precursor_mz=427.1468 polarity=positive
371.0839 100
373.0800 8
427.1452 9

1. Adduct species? [M+Na]+
2. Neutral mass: 404.1570
3. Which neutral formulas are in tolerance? C21H25FN2O3S (+1.5 ppm), C24H24N2O2S (+4.3 ppm), C21H28ClF3S (+5.8 ppm), C19H24F4N2OS (+7.5 ppm), C17H26F5O3P (+8.9 ppm); 143 CHNOPSFCl formulas within 10 ppm
4. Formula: C21H25FN2O3S
5. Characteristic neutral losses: C4H8 (butene) to 371.0839
6. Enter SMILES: CC(C)(C)NS(=O)(=O)c1ccccc1CNC(=O)C1CC1c1ccc(F)cc1
7. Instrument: Bruker timsTOF Pro 2
8. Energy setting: 40 eV
9. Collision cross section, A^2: 208.9
